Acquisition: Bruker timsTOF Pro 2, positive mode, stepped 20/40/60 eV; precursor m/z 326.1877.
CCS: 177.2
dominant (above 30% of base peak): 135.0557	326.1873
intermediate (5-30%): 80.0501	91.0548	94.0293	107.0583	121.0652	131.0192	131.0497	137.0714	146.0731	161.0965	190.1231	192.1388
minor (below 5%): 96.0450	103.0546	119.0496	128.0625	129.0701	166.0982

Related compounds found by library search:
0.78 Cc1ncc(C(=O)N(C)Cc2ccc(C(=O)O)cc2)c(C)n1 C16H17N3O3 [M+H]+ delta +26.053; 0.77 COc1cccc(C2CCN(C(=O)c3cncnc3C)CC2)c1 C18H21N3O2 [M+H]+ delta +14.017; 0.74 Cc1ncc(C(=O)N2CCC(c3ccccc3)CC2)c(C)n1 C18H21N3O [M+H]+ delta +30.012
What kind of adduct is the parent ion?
[M+H]+
Q: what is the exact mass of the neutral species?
325.1790
Top-ranked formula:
C19H23N3O2
Marker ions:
91.0548 = benzyl/tropylium
Identify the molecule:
N,2,4-trimethyl-N-[(1r,3r)-3-(3-methoxyphenyl)cyclobutyl]pyrimidine-5-carboxamide
Can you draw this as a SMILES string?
COc1cccc(C2CC(N(C)C(=O)c3cnc(C)nc3C)C2)c1
